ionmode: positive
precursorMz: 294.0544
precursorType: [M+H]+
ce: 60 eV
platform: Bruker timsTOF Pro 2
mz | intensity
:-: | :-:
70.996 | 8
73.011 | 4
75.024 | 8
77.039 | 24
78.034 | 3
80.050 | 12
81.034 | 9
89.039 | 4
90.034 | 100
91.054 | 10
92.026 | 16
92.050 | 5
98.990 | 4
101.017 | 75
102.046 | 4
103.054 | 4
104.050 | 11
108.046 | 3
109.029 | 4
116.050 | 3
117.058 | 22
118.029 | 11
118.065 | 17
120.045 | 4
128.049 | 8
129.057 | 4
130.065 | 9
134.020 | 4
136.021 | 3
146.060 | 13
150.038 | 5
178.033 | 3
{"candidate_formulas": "C12H11N3O4S (+0.3 ppm), C7H6F3N7O3 (-4.4 ppm), C10H14ClFN3O2P (-8.5 ppm), C14H9F2NO4 (-9.7 ppm); 55 CHNOPSFCl formulas within 10 ppm", "formula": "C12H11N3O4S", "fragments": "118.029 C7H4NO+; 104.050 C7H6N+; 101.017 C3H5N2S+; 91.054 C7H7+; 90.034 C6H4N+; 80.050 C5H6N+; 77.039 C6H5+; 75.024 C6H3+", "smiles": "c1c(NC(=O)c2snnc2C)cccc1OCC(=O)O"}
